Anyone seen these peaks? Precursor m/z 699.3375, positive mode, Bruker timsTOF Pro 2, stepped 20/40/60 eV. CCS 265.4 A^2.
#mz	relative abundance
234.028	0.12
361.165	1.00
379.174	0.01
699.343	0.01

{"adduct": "[2M+Na]+", "neutral_mass": "338.1743", "formula": "C19H22N4O2", "fragments": "234.028 C11H5N3NaO2+", "rdbe": "11", "smiles": "CCC1CCCN(C(=O)c2c[nH]n3c2nc(=O)c2ccccc23)CC1"}
